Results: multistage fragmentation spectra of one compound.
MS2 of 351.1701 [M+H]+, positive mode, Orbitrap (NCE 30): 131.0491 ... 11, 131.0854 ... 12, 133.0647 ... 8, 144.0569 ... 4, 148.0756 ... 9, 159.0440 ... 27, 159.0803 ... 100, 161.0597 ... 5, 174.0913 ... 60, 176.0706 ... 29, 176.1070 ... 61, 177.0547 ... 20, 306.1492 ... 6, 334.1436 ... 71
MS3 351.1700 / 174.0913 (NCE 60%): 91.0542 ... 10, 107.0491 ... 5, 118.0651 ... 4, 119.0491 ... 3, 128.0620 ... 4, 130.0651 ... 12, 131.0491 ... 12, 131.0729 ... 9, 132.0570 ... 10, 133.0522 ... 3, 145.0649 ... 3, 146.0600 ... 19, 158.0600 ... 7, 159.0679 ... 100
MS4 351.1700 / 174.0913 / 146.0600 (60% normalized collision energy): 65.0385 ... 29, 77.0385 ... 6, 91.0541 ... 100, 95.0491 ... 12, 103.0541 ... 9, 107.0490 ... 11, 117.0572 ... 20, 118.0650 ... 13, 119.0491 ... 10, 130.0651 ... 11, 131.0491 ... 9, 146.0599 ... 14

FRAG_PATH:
C21H23N2O3+, minus C10H11NO2 gives C11H12NO+, minus C2H4 gives C9H8NO+
1. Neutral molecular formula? C21H22N2O3
2. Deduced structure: NC(=O)c1ccccc1CCC(=O)N1Cc2ccc(O)cc2C2(CC2)C1
